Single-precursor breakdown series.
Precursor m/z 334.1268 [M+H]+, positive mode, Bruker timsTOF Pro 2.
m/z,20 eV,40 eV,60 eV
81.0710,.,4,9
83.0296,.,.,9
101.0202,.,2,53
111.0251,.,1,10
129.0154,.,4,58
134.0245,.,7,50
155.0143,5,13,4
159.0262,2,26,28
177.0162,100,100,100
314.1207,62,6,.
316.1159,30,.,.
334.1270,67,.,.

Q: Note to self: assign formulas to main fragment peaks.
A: 316.1159 C15H17F3NO3+; 314.1207 C15H18F2NO4+; 177.0162 C7H4F3O2+; 101.0202 C5H3F2+
Q: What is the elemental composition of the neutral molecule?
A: C15H18F3NO4
Q: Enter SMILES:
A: Cc1occ(C(F)(F)F)c1C(=O)N1CCCC(CC(=O)O)CC1
Q: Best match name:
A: 2-{1-[2-methyl-4-(trifluoromethyl)furan-3-carbonyl]azepan-4-yl}acetic acid
